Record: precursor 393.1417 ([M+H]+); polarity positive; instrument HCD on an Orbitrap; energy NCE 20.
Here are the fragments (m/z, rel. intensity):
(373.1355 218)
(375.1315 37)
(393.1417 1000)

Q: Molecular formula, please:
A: C20H19F3N2O3
Q: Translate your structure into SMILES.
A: COc1ccc(NC(=O)c2cccc(C(F)(F)F)c2)cc1N1CCCCC1=O
